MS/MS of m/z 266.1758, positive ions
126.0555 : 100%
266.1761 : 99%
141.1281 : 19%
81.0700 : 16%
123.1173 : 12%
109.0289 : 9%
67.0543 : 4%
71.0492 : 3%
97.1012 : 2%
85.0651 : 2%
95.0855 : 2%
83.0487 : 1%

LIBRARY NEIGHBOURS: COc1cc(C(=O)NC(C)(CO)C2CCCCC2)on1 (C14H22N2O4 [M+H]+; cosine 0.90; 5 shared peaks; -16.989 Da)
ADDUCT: [M+H]+
FORMULA: C15H23NO3
SMILES: CC(C)CC1OCCCC1NC(=O)c1ccc(C)o1
INSTRUMENT: Bruker timsTOF Pro 2
COLLISION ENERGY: 20 eV
CCS: 164.2
